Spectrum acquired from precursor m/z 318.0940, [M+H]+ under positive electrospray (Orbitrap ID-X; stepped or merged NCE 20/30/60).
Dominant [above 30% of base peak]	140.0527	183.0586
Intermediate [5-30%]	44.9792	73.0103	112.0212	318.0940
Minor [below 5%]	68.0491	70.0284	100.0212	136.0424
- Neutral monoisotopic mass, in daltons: 317.0868
- Annotated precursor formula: C12H20N3O3S2+
- Annotate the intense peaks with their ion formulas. 183.0586 C8H11N2OS+, 140.0527 C7H10NS+, 112.0212 C5H6NS+
- Peak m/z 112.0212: C5H6NS+
- Going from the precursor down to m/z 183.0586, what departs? C4H9NO2S
- Formula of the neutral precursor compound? C12H19N3O3S2
- double_bond_equivalents: 5
- What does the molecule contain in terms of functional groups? urea, thiazole
- SMILES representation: CCC(NC(=O)N1CCS(=O)(=O)CC1)c1nc(C)cs1
